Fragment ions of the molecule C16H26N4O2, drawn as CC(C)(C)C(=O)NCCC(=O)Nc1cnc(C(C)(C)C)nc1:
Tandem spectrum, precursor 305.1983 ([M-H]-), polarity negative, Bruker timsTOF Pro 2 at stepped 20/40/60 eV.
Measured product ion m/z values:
305.199 (91), 204.115 (8), 150.104 (100), 135.080 (16), 134.072 (6), 100.077 (2)
CCS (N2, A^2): 186.5
